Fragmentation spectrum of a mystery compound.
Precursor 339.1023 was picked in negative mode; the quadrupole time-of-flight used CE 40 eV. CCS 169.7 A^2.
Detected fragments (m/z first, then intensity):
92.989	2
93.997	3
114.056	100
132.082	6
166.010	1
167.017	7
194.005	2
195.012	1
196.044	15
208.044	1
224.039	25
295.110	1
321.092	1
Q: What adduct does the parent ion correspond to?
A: [M-H]-
Q: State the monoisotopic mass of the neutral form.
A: 340.1093
Q: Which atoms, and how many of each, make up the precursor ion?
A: C15H19N2O5S-
Q: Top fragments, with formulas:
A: 224.039 C10H10NO3S-, 196.044 C9H10NO2S-, 167.017 C8H7O2S-, 132.082 C9H10N-, 114.056 C5H8NO2-
Q: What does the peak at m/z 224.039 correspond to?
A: C10H10NO3S-
Q: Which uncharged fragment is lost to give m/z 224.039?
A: C5H9NO2
Q: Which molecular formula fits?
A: C15H20N2O5S
Q: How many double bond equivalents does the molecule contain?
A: 7
Q: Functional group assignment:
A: carboxylic acid; amide; sulfonamide; benzene ring; pyrrolidine
Q: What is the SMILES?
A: CNS(=O)(=O)c1ccc(CCC(=O)N2CCCC2C(=O)O)cc1
